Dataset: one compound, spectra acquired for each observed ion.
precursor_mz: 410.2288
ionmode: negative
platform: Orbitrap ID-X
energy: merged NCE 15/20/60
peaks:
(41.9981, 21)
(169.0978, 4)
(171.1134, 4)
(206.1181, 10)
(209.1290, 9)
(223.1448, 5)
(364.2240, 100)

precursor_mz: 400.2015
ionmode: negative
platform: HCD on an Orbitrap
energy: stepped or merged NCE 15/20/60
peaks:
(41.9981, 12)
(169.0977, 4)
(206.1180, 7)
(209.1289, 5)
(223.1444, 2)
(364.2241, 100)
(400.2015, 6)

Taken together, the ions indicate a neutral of 365.2306 from 410.2288 as [M+HCOO]-; 365.2321 from 400.2015 as [M+Cl]-.
Q: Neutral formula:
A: C19H31N3O4
Q: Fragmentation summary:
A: from the [M+Cl]- precursor, 364.2241 C19H30N3O4-, 209.1289 C11H17N2O2-, 206.1180 C12H16NO2-, 169.0977 C8H13N2O2-, 41.9981 CNO-
Q: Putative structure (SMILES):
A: C1(=O)N(CC(=O)NC(C)(CO)C2CC2)C(=O)NC12CC(C)CC(C)(C)C2
